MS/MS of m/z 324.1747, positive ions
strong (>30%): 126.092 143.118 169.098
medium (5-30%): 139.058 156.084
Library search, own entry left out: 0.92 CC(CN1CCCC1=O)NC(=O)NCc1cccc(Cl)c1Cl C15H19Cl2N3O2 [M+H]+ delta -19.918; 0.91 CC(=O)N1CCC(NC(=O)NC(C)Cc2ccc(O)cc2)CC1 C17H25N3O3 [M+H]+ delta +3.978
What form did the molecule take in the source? [M+H]+
What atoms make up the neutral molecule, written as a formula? C16H25N3O2S
Which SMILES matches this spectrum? Cc1ccc(CC(C)NC(=O)NC(C)CN2CCCC2=O)s1
MS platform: Bruker timsTOF Pro 2
CE: 20 eV
CCS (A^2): 174.3
